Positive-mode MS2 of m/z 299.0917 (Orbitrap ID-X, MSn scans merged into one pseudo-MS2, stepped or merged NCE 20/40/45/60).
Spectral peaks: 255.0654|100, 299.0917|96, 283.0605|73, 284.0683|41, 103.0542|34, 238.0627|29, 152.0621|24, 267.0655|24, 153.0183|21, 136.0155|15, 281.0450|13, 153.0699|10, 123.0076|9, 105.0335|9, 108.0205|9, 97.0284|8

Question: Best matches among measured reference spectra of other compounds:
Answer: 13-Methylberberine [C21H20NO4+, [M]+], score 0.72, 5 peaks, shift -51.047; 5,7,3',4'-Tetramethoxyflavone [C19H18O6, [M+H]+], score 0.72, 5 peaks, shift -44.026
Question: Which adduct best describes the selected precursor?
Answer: [M+H]+
Question: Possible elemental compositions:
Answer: C17H14O5 (+1.0 ppm), C15H16F2O2S (+1.7 ppm), C10H11F5N4O (-2.9 ppm), C12H15ClN4O3 (+3.9 ppm), C10H17ClF2N4S (+4.6 ppm); 22 CHNOPSFCl formulas within 5 ppm
Question: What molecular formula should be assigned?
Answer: C17H14O5
Question: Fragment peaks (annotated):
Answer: 284.0683 C16H12O5+; 283.0605 C16H11O5+; 267.0655 C16H11O4+; 255.0654 C15H11O4+; 238.0627 C15H10O3+; 153.0183 C7H5O4+
Question: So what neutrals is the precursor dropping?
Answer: CH3 (a methyl radical) to 284.0683, CH4O (methanol) to 267.0655
Question: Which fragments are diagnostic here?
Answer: 153.0183 = flavonoid A-ring RDA ion (1,3A+)
Question: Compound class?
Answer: O-methylated flavonoids
Question: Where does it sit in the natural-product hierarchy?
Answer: Shikimates and Phenylpropanoids; Flavonoids
Question: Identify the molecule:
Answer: Moslosooflavone
Question: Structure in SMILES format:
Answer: COc1cc(O)c2c(=O)cc(-c3ccccc3)oc2c1OC
Question: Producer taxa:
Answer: Andrographis paniculata, Uvaria rufa, Mosla soochowensis, Mosla soochouensis, among others
